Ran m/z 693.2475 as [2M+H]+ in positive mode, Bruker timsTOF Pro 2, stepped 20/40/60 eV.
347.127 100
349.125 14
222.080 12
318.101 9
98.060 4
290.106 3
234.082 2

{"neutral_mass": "346.1197", "formula": "C17H19ClN4O2", "fragments": "347.127 C17H20ClN4O2+; 318.101 C16H17ClN3O2+; 98.060 C5H8NO+", "rdbe": "10", "groups": "amide, lactam, aniline nitrogen, nitrile, benzene ring, piperazine, aryl chloride", "smiles": "C1CN(C(=O)C2CCC(=O)NC2)CCN1c1ccc(C#N)cc1Cl", "name": "3-chloro-4-[4-(6-oxopiperidine-3-carbonyl)piperazin-1-yl]benzonitrile"}
